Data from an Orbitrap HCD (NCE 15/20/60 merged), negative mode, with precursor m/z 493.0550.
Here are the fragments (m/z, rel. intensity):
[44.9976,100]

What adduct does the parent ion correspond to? [M+HCOO]-. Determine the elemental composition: C19H21BrN4O2S. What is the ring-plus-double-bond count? 11. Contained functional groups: ester, tertiary amine, benzene ring, piperidine, thiazole, aryl bromide. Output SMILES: CCOC(=O)C1CCCN(Cc2cn3c(-c4ccc(Br)cc4)nnc3s2)C1.
